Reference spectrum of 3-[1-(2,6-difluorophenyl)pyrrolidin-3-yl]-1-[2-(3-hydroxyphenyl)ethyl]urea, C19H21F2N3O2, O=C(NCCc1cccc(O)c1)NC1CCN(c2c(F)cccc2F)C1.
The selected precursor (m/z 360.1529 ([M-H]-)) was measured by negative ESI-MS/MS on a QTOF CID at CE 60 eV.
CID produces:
S (over 30%): 119.0494 [C8H7O-] / 106.0423 | M (5 to 30%): 107.0493 [C7H7O-] / 128.0316 [C6H4F2N-] / 136.0753 [C8H10NO-] | W (up to 5%): 141.0145 / 160.0428
